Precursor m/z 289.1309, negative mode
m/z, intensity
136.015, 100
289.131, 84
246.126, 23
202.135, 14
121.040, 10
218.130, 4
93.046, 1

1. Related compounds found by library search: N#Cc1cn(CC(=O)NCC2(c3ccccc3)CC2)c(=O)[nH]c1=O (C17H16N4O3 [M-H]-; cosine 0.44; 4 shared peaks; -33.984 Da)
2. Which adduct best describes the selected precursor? [M-H]-
3. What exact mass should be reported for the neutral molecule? 290.1379
4. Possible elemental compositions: C14H18N4O3 (+1.0 ppm), C9H21F3N4OS (-2.2 ppm), C14H21ClF2N2 (+7.0 ppm), C14H18F4N2 (-8.4 ppm); 18 CHNOPSFCl formulas within 10 ppm
5. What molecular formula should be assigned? C14H18N4O3
6. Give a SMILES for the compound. N#Cc1cn(CCC(=O)NC2CCCCC2)c(=O)[nH]c1=O
7. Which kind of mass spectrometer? Bruker timsTOF Pro 2
8. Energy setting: 20 eV
9. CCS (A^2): 171.5
